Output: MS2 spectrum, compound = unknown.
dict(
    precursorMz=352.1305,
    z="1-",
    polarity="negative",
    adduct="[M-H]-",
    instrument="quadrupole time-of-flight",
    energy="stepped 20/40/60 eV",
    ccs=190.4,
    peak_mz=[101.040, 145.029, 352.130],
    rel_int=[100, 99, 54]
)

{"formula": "C19H19N3O4", "smiles": "Cc1c(C2OCCC2NC(=O)c2cc3ccccc3c(=O)o2)cnn1C"}
